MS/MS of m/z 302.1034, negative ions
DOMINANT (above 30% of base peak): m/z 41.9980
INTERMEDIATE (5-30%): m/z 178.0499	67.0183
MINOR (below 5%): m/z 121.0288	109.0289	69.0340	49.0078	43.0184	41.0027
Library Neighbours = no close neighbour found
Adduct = [M-H]-
Formula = C16H17NO5
Fragments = 67.0183 C4H3O-; 49.0078 C4H-; 41.9980 CNO-; 41.0027 C2HO-
Smiles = COC(=O)c1ccc(C(=O)NCCC(O)c2ccco2)cc1
Instrument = Orbitrap ID-X
Collision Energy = NCE 60%
